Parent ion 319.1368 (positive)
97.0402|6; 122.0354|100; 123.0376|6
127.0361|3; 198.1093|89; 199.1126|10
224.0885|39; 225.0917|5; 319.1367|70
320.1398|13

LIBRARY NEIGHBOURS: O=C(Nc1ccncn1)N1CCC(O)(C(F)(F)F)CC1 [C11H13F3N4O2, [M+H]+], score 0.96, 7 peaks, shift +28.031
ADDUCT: [M+H]+
NEUTRAL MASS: 318.1292
FORMULA: C16H16F2N4O
FRAGMENTS: 224.0885 C12H12F2NO+, 198.1093 C11H14F2N+, 122.0354 C5H4N3O+
NAME: 3-(3,4-difluorophenyl)-N-(pyridazin-4-yl)piperidine-1-carboxamide
SMILES: Fc1cc(C2CCCN(C(=O)Nc3ccnnc3)C2)ccc1F
INSTRUMENT: Bruker timsTOF Pro 2
COLLISION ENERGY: 20 eV
CCS: 171.0
